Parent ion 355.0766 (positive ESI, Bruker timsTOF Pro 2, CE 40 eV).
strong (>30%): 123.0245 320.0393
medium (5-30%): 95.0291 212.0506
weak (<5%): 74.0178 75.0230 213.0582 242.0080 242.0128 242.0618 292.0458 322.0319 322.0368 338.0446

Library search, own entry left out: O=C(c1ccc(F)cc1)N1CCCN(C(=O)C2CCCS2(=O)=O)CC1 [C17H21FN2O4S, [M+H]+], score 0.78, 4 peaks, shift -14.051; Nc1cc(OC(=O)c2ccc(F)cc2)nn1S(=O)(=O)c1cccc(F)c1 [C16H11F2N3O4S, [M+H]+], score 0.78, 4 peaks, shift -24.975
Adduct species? [M+NH4]+
Possible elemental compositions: C9H20ClNO6S2 (+2.1 ppm), C15H12FNO5S (+2.2 ppm), C11H3F4N9 (-5.9 ppm); 100 CHNOPSFCl formulas within 10 ppm
Neutral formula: C15H12FNO5S
Resolved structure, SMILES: CS(=O)(=O)c1cc(NC(=O)c2cccc(F)c2)cc(C(=O)O)c1
